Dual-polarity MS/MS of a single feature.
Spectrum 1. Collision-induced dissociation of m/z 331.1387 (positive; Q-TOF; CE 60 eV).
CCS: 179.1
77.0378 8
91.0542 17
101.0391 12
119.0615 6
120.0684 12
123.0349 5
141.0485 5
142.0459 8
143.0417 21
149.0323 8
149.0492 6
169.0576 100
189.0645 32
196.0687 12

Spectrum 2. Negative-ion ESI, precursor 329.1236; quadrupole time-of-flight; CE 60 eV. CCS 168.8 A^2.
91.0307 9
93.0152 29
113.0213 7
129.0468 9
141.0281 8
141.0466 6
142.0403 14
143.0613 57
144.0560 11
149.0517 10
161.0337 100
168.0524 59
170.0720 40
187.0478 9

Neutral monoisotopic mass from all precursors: 330.1314 from 331.1387 as [M+H]+; 330.1309 from 329.1236 as [M-H]-.
Predicted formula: C14H17F3N4O2. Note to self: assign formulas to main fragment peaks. from the [M-H]- precursor, 170.0720 C10H8N3-, 161.0337 C6H4F3N2-, 149.0517 C8H6FN2-, 144.0560 C8H6N3-, 142.0403 C8H4N3-. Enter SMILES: CCN1CN(C(=O)C2CCc3[nH]nc(C(F)(F)F)c3C2)CC1=O. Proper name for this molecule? 3-ethyl-1-[3-(trifluoromethyl)-4,5,6,7-tetrahydro-1H-indazole-5-carbonyl]imidazolidin-4-one.
